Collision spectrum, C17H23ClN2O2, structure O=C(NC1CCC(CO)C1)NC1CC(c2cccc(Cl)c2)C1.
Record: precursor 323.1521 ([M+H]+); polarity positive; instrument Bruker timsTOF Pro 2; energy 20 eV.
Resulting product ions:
short [<5%]: m/z 305.1421 182.0740 165.0478 98.0976
medium [5-30%]: m/z 225.0794 81.0710
tall [>30%]: m/z 323.1529 116.1077
